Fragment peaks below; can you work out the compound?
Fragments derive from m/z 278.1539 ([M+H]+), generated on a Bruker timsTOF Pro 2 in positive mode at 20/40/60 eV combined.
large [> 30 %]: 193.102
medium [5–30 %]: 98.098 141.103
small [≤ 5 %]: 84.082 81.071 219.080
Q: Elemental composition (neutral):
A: C11H23N3O3S
Q: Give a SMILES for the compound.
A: CCCNC(=O)N1CCCCC1CNS(C)(=O)=O
